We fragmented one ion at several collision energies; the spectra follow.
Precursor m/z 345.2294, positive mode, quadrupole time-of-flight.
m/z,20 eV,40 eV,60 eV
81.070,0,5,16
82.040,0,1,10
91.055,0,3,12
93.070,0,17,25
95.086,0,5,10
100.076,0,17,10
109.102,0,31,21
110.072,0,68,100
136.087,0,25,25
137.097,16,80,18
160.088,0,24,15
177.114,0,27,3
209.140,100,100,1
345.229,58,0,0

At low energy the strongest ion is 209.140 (C10H17N4O+), but at high energy 110.072 (C5H8N3+) outgrows it.
Q: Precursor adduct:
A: [M+H]+
Q: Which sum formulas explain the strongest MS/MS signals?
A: 209.140 C10H17N4O+; 177.114 C9H13N4+; 160.088 C9H10N3+; 137.097 C9H13O+; 136.087 C7H10N3+; 110.072 C5H8N3+; 109.102 C8H13+; 100.076 C5H10NO+
Q: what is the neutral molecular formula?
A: C19H28N4O2
Q: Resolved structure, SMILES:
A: COC1CC(c2nc(C3CC3)n[nH]2)N(C(=O)C=C2CCC(C)CC2)C1
